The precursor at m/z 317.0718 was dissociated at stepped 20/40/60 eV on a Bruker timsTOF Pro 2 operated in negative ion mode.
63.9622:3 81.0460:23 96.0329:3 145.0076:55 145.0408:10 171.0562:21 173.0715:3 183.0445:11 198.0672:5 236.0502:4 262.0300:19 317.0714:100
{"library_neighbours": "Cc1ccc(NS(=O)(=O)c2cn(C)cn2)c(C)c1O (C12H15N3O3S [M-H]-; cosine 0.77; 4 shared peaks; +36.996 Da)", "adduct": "[M-H]-", "formula": "C14H14N4O3S", "precursor_ion": "C14H13N4O3S-", "fragments": "262.0300 C11H8N3O3S-; 171.0562 C10H7N2O-; 145.0408 C8H5N2O-; 145.0076 C4H5N2O2S-; 81.0460 C4H5N2-", "smiles": "C#CCNC(=O)c1ccccc1NS(=O)(=O)c1cn(C)cn1"}
